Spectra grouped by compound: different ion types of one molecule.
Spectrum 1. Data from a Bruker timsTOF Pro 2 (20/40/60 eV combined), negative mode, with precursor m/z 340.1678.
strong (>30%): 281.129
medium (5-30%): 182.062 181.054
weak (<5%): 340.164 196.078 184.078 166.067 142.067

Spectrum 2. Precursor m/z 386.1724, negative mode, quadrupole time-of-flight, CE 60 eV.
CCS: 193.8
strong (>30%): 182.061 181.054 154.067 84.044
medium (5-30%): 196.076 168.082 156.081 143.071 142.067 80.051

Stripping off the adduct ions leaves 341.1751 from 340.1678 as [M-H]-, 341.1742 from 386.1724 as [M+HCOO]-.
Q: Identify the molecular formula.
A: C19H23N3O3
Q: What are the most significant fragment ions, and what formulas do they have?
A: from the [M+HCOO]- precursor, 182.061 C12H8NO-, 181.054 C12H7NO-, 156.081 C11H10N-, 154.067 C11H8N-, 142.067 C10H8N-
Q: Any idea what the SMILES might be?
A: NC(=O)CC1(O)CCCN(C(=O)CCc2ccc3ccccc3n2)C1
